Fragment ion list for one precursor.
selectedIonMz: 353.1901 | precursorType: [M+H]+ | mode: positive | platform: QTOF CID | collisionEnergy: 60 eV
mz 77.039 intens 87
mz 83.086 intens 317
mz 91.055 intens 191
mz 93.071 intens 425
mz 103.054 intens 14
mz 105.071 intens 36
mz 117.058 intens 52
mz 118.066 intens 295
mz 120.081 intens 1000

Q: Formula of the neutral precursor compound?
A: C18H28N2O3S
Q: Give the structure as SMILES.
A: CC(C)NS(=O)(=O)Cc1ccccc1CNC(=O)C1CCCCC1
